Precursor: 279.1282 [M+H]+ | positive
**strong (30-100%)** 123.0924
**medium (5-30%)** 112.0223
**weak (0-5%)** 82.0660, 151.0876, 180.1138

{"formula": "C13H18N4OS", "precursor_ion": "C13H19N4OS+", "smiles": "Cc1csc(CNC(=O)Cc2c(C)nn(C)c2C)n1", "name": "N-[(4-methyl-1,3-thiazol-2-yl)methyl]-2-(1,3,5-trimethyl-1H-pyrazol-4-yl)acetamide", "instrument": "Bruker timsTOF Pro 2", "collision_energy": "40 eV", "ccs": "168.6"}
